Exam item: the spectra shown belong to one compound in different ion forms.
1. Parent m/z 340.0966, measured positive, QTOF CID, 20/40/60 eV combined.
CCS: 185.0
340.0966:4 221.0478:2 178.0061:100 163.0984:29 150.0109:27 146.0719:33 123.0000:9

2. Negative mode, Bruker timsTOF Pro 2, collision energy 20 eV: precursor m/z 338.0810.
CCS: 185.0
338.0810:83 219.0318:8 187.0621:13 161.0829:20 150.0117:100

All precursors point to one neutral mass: 339.0893 from 340.0966 as [M+H]+; 339.0883 from 338.0810 as [M-H]-.
Q: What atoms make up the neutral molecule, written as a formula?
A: C17H14ClN5O
Q: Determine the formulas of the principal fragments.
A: from the [M+H]+ precursor, 178.0061 C9H5ClNO+; 163.0984 C8H11N4+; 150.0109 C8H5ClN+; 146.0719 C8H8N3+
Q: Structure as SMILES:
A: N#Cc1cccnc1NCCNC(=O)c1c[nH]c2cc(Cl)ccc12
